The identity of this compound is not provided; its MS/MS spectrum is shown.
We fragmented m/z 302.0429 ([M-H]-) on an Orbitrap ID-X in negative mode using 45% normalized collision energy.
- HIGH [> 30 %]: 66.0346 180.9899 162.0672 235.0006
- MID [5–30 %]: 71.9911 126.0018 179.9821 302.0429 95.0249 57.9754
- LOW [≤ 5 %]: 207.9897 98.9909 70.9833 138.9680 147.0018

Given [M-H]-, one obtains M = 302.0429 + 1.0073 = 303.0502 Da.
With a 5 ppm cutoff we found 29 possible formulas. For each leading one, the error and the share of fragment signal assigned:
C10H10FN3O7 -0.3 ppm, 86%
C8H12F3N3O4S +0.4 ppm, 84%
C14H13N3OS2 +0.6 ppm, 100%
C11H14FN3O2S2 -3.2 ppm, 100%
Result: C14H13N3OS2 (+0.6 ppm, RDBE 10). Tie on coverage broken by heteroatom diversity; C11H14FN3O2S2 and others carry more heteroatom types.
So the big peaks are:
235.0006 C10H7N2OS2-, loss of C4H5N
180.9899 C7H5N2S2-, loss of C7H7NO
179.9821 C7H4N2S2-, loss of C7H8NO
126.0018 C5H4NOS-, loss of C9H8N2S
66.0346 C4H4N-, loss of C10H8N2OS2
Fragment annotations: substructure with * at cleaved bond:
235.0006 *CCC(=O)Nc1nc(-c2cccs2)cs1
180.9899 *Nc1nc(-c2cccs2)cs1
179.9821 *Nc1nc(-c2cccs2)cs1
66.0346 *n1cccc1
The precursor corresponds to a C14H13N3OS2 species with structure O=C(CCn1cccc1)Nc1nc(-c2cccs2)cs1.
